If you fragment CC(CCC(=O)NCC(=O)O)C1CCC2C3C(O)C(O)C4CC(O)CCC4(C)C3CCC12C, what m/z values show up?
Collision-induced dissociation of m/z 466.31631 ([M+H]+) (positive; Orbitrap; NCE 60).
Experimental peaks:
55.05407 32
76.03915 100
81.06973 57
93.06970 44
95.08555 54
105.06976 61
107.08553 43
119.08559 48
131.08550 43
133.10121 44
145.10129 38
147.11685 41
157.10143 35
159.11710 70
173.13301 27
209.13350 26
